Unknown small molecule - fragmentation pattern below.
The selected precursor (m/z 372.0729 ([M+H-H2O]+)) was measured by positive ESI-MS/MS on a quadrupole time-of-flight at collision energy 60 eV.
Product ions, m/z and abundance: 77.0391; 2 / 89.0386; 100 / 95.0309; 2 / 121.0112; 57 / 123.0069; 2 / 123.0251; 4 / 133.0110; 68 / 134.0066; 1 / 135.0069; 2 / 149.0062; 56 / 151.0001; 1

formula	C19H19NO4S2
name	4-(1-benzothiophene-3-sulfonamido)-5-phenylpentanoic acid
smiles	O=C(O)CCC(Cc1ccccc1)NS(=O)(=O)c1csc2ccccc12
